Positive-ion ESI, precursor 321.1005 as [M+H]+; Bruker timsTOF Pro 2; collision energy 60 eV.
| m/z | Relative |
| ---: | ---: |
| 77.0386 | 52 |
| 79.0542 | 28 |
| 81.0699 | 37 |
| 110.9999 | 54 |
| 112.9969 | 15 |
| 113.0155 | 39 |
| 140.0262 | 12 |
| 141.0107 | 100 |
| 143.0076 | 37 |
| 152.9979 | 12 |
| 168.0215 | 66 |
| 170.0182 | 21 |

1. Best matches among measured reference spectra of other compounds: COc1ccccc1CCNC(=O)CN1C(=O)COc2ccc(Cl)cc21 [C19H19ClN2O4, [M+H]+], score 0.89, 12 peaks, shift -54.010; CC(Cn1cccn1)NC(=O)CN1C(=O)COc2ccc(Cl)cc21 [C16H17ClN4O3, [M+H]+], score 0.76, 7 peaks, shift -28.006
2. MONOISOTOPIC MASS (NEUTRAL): 320.0928
3. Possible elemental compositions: C13H20O7S (+0.8 ppm), C16H17ClN2O3 (+1.4 ppm), C13H24Cl2F2S (-3.6 ppm), C9H19F2N2O6P (-5.2 ppm); 75 CHNOPSFCl formulas within 10 ppm
4. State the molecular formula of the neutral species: C16H17ClN2O3
5. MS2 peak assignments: 168.0215 C8H7ClNO+; 141.0107 C7H6ClO+; 110.9999 C6H4Cl+
6. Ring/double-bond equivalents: 9
7. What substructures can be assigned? amide; lactam; benzene ring; aryl chloride
8. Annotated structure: O=C(CN1C(=O)COc2ccc(Cl)cc21)NC1CC2CC2C1
9. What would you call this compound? N-{bicyclo[3.1.0]hexan-3-yl}-2-(6-chloro-3-oxo-3,4-dihydro-2H-1,4-benzoxazin-4-yl)acetamide
